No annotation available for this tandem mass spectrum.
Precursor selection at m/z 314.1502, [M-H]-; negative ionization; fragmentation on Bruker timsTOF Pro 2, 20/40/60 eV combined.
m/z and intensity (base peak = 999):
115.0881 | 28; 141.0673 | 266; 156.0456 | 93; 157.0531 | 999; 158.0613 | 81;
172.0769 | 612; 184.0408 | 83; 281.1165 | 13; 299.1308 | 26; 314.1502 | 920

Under [M-H]-, neutral M equals 314.1502 + 1.0073 = 315.1575 Da.
31 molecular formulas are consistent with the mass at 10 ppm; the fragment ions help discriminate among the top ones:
C11H22N7O2P +0.7 ppm, 91%
C10H18FN9O2 +2.3 ppm, 95%
C17H21N3O3 -2.6 ppm, 99%
Highest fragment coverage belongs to C17H21N3O3, which deviates by -2.6 ppm and has RDBE 9.
With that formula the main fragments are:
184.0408 C11H6NO2-, loss of C6H14N2O
172.0769 C11H10NO-, loss of C6H10N2O2
158.0613 C10H8NO-, loss of C7H12N2O2
157.0531 C10H7NO-, loss of C7H13N2O2
156.0456 C10H6NO-, loss of C7H14N2O2
141.0673 C6H9N2O2-, loss of C11H11NO
We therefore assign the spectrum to CCNC(=O)C(C)NC(=O)c1c[nH]cc1-c1ccccc1OC, a compound of formula C17H21N3O3.
